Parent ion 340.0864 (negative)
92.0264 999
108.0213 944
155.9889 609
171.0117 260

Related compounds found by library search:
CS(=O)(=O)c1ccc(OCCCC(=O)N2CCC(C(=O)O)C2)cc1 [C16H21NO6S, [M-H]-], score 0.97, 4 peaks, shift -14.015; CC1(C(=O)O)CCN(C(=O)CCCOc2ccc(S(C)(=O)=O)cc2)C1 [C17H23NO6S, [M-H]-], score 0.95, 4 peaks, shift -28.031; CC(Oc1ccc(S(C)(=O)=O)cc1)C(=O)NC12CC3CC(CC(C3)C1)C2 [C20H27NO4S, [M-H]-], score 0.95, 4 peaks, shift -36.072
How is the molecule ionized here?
[M-H]-
Candidate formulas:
C15H19NO6S (+1.1 ppm), C11H13ClFN9O (+6.2 ppm), C11H21ClN3O5P (+8.6 ppm); 77 CHNOPSFCl formulas within 10 ppm
Provide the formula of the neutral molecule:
C15H19NO6S
Which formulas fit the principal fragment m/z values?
171.0117 C7H7O3S-, 155.9889 C6H4O3S-, 108.0213 C6H4O2-, 92.0264 C6H4O-
Deduced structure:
CS(=O)(=O)c1ccc(OCCC(=O)N2CCC(C(=O)O)C2)cc1
Name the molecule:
1-[3-(4-methanesulfonylphenoxy)propanoyl]pyrrolidine-3-carboxylic acid
Instrument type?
Bruker timsTOF Pro 2
Which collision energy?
60 eV
CCS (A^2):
194.6
